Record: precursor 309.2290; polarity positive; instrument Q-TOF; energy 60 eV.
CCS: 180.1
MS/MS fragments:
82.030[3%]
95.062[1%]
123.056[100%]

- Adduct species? [M+H]+
- Possible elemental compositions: C16H28N4O2 (+1.6 ppm), C13H29FN4O3 (-2.1 ppm), C15H32O6 (+6.0 ppm), C9H25FN10O (+6.6 ppm); 10 CHNOPSFCl formulas within 10 ppm
- what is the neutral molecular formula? C16H28N4O2
- Molecular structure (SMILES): CCNC(=O)CN(CC)C(=O)c1c(C)nn(C(C)(C)C)c1C
